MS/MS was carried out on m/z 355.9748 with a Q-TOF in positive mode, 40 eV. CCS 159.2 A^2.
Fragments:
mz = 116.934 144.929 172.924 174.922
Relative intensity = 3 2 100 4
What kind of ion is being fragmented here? [M+H]+. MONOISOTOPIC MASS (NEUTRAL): 354.9667. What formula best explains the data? C11H9BrF3NO4. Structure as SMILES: C1C(C(=O)O)C(C(F)(F)F)CN1C(=O)c1occc1Br.
